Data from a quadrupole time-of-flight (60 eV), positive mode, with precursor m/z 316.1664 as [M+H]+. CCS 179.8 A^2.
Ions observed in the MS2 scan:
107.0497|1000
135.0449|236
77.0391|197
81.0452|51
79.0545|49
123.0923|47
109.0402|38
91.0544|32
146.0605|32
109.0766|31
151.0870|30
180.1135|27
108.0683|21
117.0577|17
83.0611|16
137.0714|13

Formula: C17H21N3O3
Smiles: CC(C)c1cc(C(=O)N(C)Cc2ccc(C(=O)O)cc2)n(C)n1
